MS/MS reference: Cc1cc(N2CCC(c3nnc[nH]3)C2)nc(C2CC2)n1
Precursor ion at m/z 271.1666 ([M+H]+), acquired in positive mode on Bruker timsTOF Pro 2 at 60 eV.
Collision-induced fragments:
202.1338 52, 162.1031 100, 133.0764 57, 122.0714 10, 94.0649 20, 92.0494 10, 78.0336 10, 68.0494 13
Collision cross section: 166.1
